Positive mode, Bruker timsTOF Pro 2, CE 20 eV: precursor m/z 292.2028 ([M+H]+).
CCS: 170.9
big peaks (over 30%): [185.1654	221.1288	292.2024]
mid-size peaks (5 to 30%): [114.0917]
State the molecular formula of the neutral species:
C16H25N3O2
Peak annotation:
221.1288 C12H17N2O2+, 185.1654 C10H21N2O+, 114.0917 C6H12NO+
Double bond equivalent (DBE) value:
6
Structure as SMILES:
COC1CC(CN2CCCC2)N(C(=O)c2[nH]ccc2C)C1
